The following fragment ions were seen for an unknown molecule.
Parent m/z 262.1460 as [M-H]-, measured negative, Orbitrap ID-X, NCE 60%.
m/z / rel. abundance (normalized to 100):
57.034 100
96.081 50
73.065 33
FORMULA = C12H22FNO4
SMILES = CN(C(=O)OC(C)(C)C)C(CC(C)(C)F)C(=O)O
NAME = 4-fluoro-4-methyl-2-[methyl-[(2-methylpropan-2-yl)oxycarbonyl]amino]pentanoic acid
